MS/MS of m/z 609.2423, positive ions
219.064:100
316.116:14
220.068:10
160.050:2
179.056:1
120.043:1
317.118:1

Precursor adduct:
[2M+Na]+
State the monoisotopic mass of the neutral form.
293.1263
Formula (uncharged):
C15H19NO5
What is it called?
2-[N-cyclopropyl-2-(2-ethoxyphenoxy)acetamido]acetic acid
Structure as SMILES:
CCOc1ccccc1OCC(=O)N(CC(=O)O)C1CC1
Which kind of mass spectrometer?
Bruker timsTOF Pro 2
Collision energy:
60 eV
Collision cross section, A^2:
232.5
